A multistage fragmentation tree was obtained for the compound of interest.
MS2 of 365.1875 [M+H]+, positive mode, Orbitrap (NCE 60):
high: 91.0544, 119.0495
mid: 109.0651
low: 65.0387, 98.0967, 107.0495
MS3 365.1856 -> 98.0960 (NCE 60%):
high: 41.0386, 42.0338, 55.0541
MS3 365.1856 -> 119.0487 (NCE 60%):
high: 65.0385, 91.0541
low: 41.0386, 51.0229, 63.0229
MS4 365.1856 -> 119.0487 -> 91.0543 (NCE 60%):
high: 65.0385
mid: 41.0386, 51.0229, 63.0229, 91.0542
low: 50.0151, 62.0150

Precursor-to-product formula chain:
C22H25N2O3+ -(C16H13NO3)-> C6H12N+
C22H25N2O3+ -(C14H18N2O2)-> C8H7O+ -(CO)-> C7H7+
- Predicted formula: C22H24N2O3
- Annotation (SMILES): c1cccc2c1C(C(=O)N1CCC(NC(=O)c3ccccc3C)CC1)CO2
